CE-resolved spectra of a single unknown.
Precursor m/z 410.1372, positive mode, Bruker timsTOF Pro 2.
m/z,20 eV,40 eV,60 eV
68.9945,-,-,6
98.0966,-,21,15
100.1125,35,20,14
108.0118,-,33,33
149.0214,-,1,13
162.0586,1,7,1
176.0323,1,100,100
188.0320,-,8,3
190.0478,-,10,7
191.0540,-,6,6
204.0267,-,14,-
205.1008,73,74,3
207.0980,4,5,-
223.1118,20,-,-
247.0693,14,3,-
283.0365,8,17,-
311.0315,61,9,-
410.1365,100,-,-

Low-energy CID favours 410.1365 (C16H23F3N3O4S+), whereas high-energy CID favours 176.0323 (C7H5F3NO+).
adduct: [M+H]+
fragments: 311.0315 C10H10F3N2O4S+, 283.0365 C9H10F3N2O3S+, 247.0693 C10H10F3N2O2+, 205.1008 C8H17N2O2S+, 204.0267 C8H5F3NO2+, 190.0478 C8H7F3NO+, 176.0323 C7H5F3NO+, 108.0118 C2H6NO2S+
formula: C16H22F3N3O4S
smiles: C(C(=O)Nc1ccc(OC(F)(F)F)cc1)N(C)S(=O)(=O)N1CCC(C)CC1
